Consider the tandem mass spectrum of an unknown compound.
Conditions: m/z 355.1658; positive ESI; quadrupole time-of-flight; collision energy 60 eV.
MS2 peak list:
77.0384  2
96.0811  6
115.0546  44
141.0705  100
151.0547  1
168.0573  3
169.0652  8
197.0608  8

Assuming [M+H]+, what neutral mass results? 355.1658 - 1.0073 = 354.1585 Da.
66 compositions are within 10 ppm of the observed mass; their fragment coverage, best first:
C20H22N2O4 +1.6 ppm, 100%
C13H22N8O2S -0.3 ppm, 99%
C14H23N6O3P +4.5 ppm, 95%
C18H19FN6O -5.4 ppm, 95%
Tie-break: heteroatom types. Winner C20H22N2O4 (+1.6 ppm, RDBE 11); runner-up C13H22N8O2S needs more element kinds.
The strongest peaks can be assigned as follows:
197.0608 C13H9O2+, loss of C7H14N2O2
169.0652 C12H9O+, loss of C8H14N2O3
168.0573 C12H8O+, loss of C8H15N2O3
141.0705 C11H9+, loss of C9H14N2O4
96.0811 C6H10N+, loss of C14H13NO4
Substructures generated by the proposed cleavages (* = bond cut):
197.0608 *C(=O)c1cccc(Oc2ccccc2)c1
169.0652 *c1cccc(Oc2ccccc2)c1
168.0573 *c1cccc(Oc2ccccc2)c1
Note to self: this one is C1N(C(=O)c2cccc(Oc3ccccc3)c2)CCCC1(O)CC(N)=O, C20H22N2O4.
